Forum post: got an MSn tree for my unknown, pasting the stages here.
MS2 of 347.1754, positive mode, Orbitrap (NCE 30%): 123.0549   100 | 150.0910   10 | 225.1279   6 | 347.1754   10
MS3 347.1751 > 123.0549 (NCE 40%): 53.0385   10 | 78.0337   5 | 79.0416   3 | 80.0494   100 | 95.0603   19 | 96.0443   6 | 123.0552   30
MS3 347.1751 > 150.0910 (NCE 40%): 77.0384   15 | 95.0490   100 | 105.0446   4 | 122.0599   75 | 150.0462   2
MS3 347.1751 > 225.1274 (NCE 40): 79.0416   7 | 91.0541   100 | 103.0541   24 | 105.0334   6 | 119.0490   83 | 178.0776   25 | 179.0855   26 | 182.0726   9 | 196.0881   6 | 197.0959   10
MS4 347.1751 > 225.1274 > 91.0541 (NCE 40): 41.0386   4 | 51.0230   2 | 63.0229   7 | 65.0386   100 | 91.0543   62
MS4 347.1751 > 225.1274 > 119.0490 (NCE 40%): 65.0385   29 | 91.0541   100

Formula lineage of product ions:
C22H23N2O2+ -(C16H16O)-> C6H7N2O+
C22H23N2O2+ -(C13H11NO)-> C9H12NO+
C22H23N2O2+ -(C6H6N2O)-> C16H17O+ -(C9H10O)-> C7H7+
C22H23N2O2+ -(C6H6N2O)-> C16H17O+ -(C8H10)-> C8H7O+
Adduct: [M+H]+
Formula: C22H22N2O2
Name: N-[1-(4-ethoxyphenyl)-2-phenylethyl]isonicotinamide
Smiles: CCOc1ccc(C(Cc2ccccc2)NC(=O)c2ccncc2)cc1
